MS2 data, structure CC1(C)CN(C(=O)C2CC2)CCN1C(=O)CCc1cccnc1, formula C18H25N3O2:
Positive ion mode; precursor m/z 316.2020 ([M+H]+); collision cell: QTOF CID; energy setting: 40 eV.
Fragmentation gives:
MZ = np.array([134.0606, 177.1027, 166.1232, 248.1765, 112.0763, 106.0659, 98.0973, 231.1507, 69.0344, 165.1390, 115.1236, 230.1660])
i = np.array([100, 89, 18, 13, 11, 10, 7, 6, 4, 3, 2, 2])
ann = ["C8H8NO+", "C10H13N2O+", "C10H16NO+", "C14H22N3O+", "C6H10NO+", "C7H8N+", "C6H12N+", "C14H19N2O+", "C4H5O+", "C10H17N2+", "C6H15N2+", "C14H20N3+"]
